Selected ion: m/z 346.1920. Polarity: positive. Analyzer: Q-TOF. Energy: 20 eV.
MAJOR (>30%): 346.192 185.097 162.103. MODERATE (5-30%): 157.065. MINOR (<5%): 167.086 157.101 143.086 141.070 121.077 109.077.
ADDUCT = [M+H]+
FORMULA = C22H23N3O
SMILES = N#CCCN(Cc1ccccn1)C(=O)C1CC12CCCc1ccccc12
